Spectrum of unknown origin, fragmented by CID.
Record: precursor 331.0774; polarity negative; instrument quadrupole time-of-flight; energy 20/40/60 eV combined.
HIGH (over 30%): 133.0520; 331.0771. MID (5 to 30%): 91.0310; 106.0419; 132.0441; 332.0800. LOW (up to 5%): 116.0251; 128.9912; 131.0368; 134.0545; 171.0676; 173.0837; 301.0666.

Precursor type [M-H]-; M(neutral) = 331.0774 + 1.0073 = 332.0847 Da.
The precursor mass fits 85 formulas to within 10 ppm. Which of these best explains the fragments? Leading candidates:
C11H11F3N6O3 +0.6 ppm, 95%
C12H15F2N4O3P -0.9 ppm, 95%
C16H14ClFN4O +2.0 ppm, 95%
C9H16N8O2S2 +2.7 ppm, 95%
Fragment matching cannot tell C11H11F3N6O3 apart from C16H14ClFN4O; the correct formula is C16H14ClFN4O (+2.0 ppm, RDBE 11).
Fragment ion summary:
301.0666 C15H11ClFN4-, loss of formaldehyde (CH2O)
171.0676 C9H7N4-, loss of C7H6ClFO
133.0520 C6H5N4-, loss of C10H8ClFO
128.9912 C6H3ClF-, loss of C10H10N4O
Rough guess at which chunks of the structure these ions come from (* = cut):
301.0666 *CC(Nc1ncnc2[nH]ccc12)C(*)c1ccc(Cl)c(F)c1
171.0676 *CCC(*)Nc1ncnc2[nH]ccc12
133.0520 *Nc1ncnc2[nH]ccc12
128.9912 *c1ccc(Cl)c(F)c1
The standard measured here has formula C16H14ClFN4O and structure Fc1cc(C2OCCC2Nc2ncnc3[nH]ccc23)ccc1Cl.
